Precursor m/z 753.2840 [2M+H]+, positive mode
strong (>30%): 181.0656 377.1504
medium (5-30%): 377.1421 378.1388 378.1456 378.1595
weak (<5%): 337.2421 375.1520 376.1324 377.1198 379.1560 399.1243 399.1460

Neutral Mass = 376.1399
Formula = C20H19F3N2O2
Precursor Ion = C40H39F6N4O4+
Name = 1-(2,2,2-trifluoroethyl)-4-(9H-xanthene-9-carbonyl)piperazine
Smiles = O=C(C1c2ccccc2Oc2ccccc21)N1CCN(CC(F)(F)F)CC1
Instrument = Bruker timsTOF Pro 2
Collision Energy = 20/40/60 eV combined
Ccs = 263.9
